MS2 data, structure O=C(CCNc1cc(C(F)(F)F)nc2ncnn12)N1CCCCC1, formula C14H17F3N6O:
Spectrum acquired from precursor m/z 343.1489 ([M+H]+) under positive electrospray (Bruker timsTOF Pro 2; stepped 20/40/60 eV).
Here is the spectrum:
Intense at m/z 343.1509 [C14H18F3N6O+],216.0500 [C7H5F3N5+].
Moderate at m/z 140.1076 [C8H14NO+],112.0763 [C6H10NO+].
Faint at m/z 258.0602 [C9H7F3N5O+],86.0969 [C5H12N+],162.0280.
Collision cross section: 181.3
